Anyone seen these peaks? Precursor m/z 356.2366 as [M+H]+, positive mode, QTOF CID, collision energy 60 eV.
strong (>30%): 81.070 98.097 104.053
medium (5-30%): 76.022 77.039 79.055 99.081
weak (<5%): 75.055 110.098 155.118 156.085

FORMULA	C18H33N3O2S
SMILES	CC(C)CCC(=O)NCC(=O)NCC1(N2CCSCC2)CCCC1
